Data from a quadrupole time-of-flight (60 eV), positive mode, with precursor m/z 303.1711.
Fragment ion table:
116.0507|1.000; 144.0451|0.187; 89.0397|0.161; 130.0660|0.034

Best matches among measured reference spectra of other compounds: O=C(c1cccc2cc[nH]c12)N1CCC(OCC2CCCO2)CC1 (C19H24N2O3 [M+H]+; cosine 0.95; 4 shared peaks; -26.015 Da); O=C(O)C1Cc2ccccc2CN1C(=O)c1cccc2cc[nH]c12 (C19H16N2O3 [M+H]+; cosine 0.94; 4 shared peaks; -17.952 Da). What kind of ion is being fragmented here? [M+H]+. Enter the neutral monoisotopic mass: 302.1630. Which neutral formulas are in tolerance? C14H23FN2O4 (-1.2 ppm), C17H22N2O3 (+2.6 ppm), C12H23ClN6O (+5.4 ppm); 21 CHNOPSFCl formulas within 10 ppm. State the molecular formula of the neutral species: C17H22N2O3. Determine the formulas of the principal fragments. 144.0451 C9H6NO+; 116.0507 C8H6N+. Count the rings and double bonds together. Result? 8. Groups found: amide; methoxy; benzene ring; indole; morpholine. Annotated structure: COCC1CN(C(=O)c2ccc3[nH]ccc3c2)CC(C)(C)O1. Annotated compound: 5-[6-(methoxymethyl)-2,2-dimethylmorpholine-4-carbonyl]-1H-indole.
